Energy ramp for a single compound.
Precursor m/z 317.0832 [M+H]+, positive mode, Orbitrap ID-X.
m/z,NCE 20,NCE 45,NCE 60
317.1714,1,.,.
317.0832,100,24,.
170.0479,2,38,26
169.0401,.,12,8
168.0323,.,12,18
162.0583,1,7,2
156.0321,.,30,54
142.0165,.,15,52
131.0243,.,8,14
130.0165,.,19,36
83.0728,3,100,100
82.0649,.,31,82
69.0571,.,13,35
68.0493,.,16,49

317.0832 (C12H18ClN4O2S+) is most intense at low collision energy but is overtaken by 83.0728 (C5H9N+) at high collision energy.
Q: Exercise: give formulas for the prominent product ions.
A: 170.0479 C7H9ClN3+; 168.0323 C7H7ClN3+; 156.0321 C6H7ClN3+; 142.0165 C5H5ClN3+; 130.0165 C4H5ClN3+; 83.0728 C5H9N+; 82.0649 C5H8N+; 69.0571 C4H7N+
Q: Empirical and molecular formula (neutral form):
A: C12H17ClN4O2S
Q: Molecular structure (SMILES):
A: O=S(=O)(C1CC1)N1CCCN(c2ncc(Cl)cn2)CC1
